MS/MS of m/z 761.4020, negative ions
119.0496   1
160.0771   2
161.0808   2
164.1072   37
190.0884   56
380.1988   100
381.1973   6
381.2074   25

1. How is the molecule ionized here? [2M-H]-
2. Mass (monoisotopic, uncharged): 381.2052
3. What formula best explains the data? C22H27N3O3
4. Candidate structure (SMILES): c1cc(CCC(C)NC(=O)NCc2ccc(N3CCCC3=O)cc2)ccc1O
5. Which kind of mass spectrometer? Bruker timsTOF Pro 2
6. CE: 60 eV
7. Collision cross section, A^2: 267.4
